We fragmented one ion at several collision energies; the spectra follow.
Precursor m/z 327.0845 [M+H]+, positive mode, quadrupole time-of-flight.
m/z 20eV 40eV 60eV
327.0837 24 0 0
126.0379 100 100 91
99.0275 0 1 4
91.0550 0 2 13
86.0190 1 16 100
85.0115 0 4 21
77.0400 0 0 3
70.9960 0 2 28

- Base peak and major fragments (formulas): 126.0379 C6H8NS+, 91.0550 C7H7+
- Which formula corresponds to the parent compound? C14H18N2O3S2
- Report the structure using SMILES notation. COc1ccc(C)cc1S(=O)(=O)NCc1nc(C)c(C)s1
